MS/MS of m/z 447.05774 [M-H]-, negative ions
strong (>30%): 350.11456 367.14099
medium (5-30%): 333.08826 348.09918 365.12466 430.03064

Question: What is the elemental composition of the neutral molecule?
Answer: C20H16N8Se
Question: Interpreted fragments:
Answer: 430.03064 C20H12N7Se-
Question: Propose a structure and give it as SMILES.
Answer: N=C(N)c1ccc2nc(-c3ccc(-c4nc5ccc(C(=N)N)cc5[nH]4)[se]3)[nH]c2c1
Question: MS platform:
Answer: Orbitrap ID-X
Question: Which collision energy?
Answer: NCE 60
